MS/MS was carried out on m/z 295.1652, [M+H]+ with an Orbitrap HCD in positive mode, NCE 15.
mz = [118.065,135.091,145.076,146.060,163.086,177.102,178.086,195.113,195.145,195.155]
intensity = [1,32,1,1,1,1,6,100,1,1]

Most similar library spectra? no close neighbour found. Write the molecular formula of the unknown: C15H22N2O4. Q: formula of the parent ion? C15H23N2O4+. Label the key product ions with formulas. 195.113 C10H15N2O2+; 178.086 C10H12NO2+; 135.091 C8H11N2+. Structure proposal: COC(=O)C(Cc1cccc(N)c1)NC(=O)OC(C)(C)C.
